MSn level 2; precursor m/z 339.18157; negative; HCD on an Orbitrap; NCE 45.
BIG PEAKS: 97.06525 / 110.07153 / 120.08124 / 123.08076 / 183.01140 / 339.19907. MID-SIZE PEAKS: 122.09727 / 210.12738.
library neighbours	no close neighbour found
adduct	[M-H]-
formula	C19H24N4O2
smiles	O=C(NC1CC1)C(c1ccccc1)n1cc(C2(O)CCCCC2)nn1
